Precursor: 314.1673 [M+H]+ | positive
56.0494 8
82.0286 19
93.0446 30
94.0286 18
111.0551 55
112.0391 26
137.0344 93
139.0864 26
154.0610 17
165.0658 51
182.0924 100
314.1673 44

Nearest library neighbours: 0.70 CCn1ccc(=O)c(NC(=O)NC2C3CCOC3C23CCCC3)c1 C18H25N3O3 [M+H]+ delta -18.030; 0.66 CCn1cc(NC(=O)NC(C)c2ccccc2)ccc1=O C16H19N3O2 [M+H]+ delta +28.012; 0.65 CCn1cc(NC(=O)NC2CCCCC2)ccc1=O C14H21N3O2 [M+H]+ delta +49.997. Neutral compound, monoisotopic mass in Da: 313.1602. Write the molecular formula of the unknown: C15H21F2N3O2. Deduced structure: CCOc1cccc(NC(=O)NC2(C)CCC(F)(F)CC2)n1. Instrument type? Orbitrap ID-X, MSn scans merged into one pseudo-MS2. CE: merged NCE 20/30/40/60.
